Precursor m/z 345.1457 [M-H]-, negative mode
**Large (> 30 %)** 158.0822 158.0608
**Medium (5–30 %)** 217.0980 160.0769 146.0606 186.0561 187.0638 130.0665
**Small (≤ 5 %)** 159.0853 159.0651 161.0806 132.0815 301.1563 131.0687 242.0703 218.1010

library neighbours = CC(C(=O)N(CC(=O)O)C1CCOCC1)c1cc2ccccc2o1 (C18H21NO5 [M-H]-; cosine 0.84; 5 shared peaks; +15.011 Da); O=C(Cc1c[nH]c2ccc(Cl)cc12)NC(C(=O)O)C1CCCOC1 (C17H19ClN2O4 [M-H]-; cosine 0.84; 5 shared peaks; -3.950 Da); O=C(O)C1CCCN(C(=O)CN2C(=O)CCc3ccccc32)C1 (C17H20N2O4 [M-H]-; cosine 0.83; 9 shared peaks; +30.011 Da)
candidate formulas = C18H22N2O5 (+0.3 ppm), C11H20ClFN10 (-4.4 ppm), C9H27N6O4PS (-6.5 ppm), C10H25Cl2FN8 (-9.7 ppm); 68 CHNOPSFCl formulas within 10 ppm
formula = C18H22N2O5
rdbe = 9
name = 2-[1-(1-methyl-2-oxo-1,2,3,4-tetrahydroquinolin-4-yl)-N-(oxan-4-yl)formamido]acetic acid
smiles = OC(=O)CN(C(=O)C1CC(=O)N(C)c2ccccc21)C1CCOCC1
instrument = Bruker timsTOF Pro 2
collision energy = 40 eV
ccs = 264.6
